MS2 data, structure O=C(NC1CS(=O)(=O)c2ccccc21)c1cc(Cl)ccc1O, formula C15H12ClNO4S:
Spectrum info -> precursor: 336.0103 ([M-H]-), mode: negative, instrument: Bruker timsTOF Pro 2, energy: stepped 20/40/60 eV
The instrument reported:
126.9962 <36> C6H4ClO- | 151.9910 <6> C7H3ClNO- | 169.0067 <12> C8H6ClO2- | 170.0021 <45> C7H5ClNO2- | 242.0380 <3> C14H9ClNO- | 254.0379 <7> C15H9ClNO- | 272.0483 <88> C15H11ClNO2- | 336.0103 <100> C15H11ClNO4S-
Ion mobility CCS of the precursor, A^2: 174.0
